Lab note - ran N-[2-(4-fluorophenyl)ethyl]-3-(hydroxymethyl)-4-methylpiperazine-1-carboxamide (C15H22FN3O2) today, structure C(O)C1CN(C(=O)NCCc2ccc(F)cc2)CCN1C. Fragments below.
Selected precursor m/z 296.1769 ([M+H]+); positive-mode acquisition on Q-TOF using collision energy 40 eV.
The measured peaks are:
70.0659 4
82.0660 3
84.0818 5
88.0764 2
98.0845 10
113.1081 14
123.0612 3
131.1184 100
Ion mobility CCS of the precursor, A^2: 162.1
